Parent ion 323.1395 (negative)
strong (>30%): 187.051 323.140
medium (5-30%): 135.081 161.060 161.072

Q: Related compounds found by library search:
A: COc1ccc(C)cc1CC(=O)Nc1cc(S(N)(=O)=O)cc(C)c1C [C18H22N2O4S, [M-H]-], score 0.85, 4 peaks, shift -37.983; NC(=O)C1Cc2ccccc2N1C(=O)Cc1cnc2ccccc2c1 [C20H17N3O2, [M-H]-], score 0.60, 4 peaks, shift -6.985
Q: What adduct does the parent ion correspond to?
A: [M-H]-
Q: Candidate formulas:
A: C15H24F3O2P (+0.5 ppm), C14H21ClN6O (+0.7 ppm), C19H20N2O3 (-1.9 ppm), C19H23ClF2 (+3.5 ppm); 23 CHNOPSFCl formulas within 5 ppm
Q: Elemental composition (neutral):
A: C19H20N2O3
Q: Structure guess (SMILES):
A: COc1cc(CC(=O)Nc2cccc3c2CCNC3=O)ccc1C
Q: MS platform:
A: Orbitrap ID-X
Q: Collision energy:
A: NCE 20%
